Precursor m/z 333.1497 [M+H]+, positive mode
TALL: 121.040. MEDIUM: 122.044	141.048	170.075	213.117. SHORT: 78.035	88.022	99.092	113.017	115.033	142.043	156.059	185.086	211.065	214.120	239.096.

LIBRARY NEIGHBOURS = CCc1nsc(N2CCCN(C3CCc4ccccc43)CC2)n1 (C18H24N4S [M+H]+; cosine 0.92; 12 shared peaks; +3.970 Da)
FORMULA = C15H20N6OS
PRECURSOR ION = C15H21N6OS+
SMILES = CCc1nsc(N2CCCN(C(=O)Nc3cccnc3)CC2)n1
NAME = 4-(3-ethyl-1,2,4-thiadiazol-5-yl)-N-(pyridin-3-yl)-1,4-diazepane-1-carboxamide
INSTRUMENT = Bruker timsTOF Pro 2
COLLISION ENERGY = 40 eV
CCS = 173.9
